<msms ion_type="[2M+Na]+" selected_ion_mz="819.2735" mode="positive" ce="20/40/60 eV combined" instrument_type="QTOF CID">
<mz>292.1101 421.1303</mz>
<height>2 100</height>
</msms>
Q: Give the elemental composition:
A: C20H22N4O3S
Q: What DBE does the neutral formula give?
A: 12
Q: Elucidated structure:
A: n1c(-c2cc(C(=O)NC3CCN(C(=O)c4ccco4)CC3)n(C)c2)csc1C
Q: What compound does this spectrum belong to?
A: N-[1-(furan-2-carbonyl)piperidin-4-yl]-1-methyl-4-(2-methyl-1,3-thiazol-4-yl)-1H-pyrrole-2-carboxamide
